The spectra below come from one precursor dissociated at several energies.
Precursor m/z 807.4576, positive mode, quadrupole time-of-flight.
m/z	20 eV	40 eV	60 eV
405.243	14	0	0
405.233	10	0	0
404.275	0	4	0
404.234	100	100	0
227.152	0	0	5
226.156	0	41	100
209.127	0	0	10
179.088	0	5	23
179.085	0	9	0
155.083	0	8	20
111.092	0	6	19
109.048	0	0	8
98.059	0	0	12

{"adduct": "[2M+H]+", "fragments": "404.234 C22H31FN3O3+; 111.092 C6H11N2+; 98.059 C5H8NO+", "formula": "C22H30FN3O3", "name": "N-[4-(4-fluorophenyl)oxan-4-yl]-1-(pyrrolidine-1-carbonyl)piperidine-4-carboxamide", "smiles": "C1CC(C(=O)NC2(c3ccc(F)cc3)CCOCC2)CCN1C(=O)N1CCCC1"}
